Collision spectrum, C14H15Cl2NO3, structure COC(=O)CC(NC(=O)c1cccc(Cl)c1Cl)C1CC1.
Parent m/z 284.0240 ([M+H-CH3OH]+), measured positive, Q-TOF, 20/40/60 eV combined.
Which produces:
284.021 | 5; 242.013 | 21; 189.983 | 9; 172.957 | 100; 144.961 | 34; 108.984 | 23; 95.049 | 41; 67.054 | 16; 65.039 | 5
Collision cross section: 157.2
